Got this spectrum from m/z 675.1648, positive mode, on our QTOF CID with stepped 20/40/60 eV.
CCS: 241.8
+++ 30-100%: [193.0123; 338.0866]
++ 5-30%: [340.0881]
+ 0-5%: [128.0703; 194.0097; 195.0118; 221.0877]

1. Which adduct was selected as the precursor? [2M+H]+
2. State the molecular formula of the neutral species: C16H16FNO4S
3. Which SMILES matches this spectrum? c1c(F)ccc2sc(C(=O)N3CCOC(CC(=O)O)C3)c(C)c12
